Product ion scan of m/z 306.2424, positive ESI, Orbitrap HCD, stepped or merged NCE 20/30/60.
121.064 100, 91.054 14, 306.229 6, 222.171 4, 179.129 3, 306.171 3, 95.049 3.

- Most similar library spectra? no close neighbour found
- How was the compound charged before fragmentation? [M+H]+
- Which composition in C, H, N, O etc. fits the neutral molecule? C19H31NO2
- Assign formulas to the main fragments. 121.064 C8H9O+; 91.054 C7H7+
- Diagnostic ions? 121.064 = methoxybenzyl; 91.054 = benzyl/tropylium
- Structure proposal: CC(C)C1CC(NCc2ccc(OC)cc2)CC(C(C)C)O1
